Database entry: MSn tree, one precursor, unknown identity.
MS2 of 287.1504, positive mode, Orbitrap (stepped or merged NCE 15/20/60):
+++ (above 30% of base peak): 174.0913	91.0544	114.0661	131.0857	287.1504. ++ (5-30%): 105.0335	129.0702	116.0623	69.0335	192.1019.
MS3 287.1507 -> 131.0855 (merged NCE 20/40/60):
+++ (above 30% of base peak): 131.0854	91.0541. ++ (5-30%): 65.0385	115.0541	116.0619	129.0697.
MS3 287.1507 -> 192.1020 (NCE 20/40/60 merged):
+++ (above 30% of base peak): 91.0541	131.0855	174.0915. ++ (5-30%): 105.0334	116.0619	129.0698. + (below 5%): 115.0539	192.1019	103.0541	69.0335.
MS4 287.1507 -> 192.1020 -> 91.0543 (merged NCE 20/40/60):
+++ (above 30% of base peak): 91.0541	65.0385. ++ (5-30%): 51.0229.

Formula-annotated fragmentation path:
C15H19N4O2+ -(C5H8N4O2)-> C10H11+
adduct: [M+H]+
formula: C15H18N4O2
smiles: Cc1nc(CNC(=O)N2CCCC2c2ccccc2)no1
